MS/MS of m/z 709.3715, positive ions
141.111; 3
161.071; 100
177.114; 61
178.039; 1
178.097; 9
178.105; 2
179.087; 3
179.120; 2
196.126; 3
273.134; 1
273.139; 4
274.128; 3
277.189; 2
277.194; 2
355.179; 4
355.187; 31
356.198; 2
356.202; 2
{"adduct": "[2M+H]+", "formula": "C18H22N6O2", "smiles": "Cn1cc(C2NC(=O)CCC2NC(=O)c2ccc(NC3CC3)nc2)cn1", "instrument": "Bruker timsTOF Pro 2", "collision_energy": "40 eV", "ccs": "274.4"}
